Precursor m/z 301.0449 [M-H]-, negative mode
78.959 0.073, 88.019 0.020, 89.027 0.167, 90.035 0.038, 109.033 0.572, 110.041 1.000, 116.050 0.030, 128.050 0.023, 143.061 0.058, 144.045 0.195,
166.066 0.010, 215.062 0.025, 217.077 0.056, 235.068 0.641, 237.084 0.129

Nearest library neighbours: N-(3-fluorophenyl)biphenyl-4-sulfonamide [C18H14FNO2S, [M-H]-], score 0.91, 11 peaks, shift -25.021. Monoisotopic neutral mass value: 302.0525. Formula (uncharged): C15H11FN2O2S. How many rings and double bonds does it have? 11. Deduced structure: O=S(=O)(Nc1cccc(F)c1)c1ccc2ncccc2c1. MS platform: Orbitrap ID-X. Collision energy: 60% (normalized).
